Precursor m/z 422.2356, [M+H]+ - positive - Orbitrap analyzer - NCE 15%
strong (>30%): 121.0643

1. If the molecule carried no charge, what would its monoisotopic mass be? 421.2287
2. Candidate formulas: C16H30ClF2N9 (+0.6 ppm), C23H35NO4S (-0.8 ppm), C18H30F3N5O3 (-4.2 ppm); 37 CHNOPSFCl formulas within 5 ppm
3. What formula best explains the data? C23H35NO4S
4. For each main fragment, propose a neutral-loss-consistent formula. 121.0643 C8H9O+
5. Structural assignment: CCCCC1CCC(C(=O)N(Cc2ccc(OC)cc2)C2CCS(=O)(=O)C2)CC1
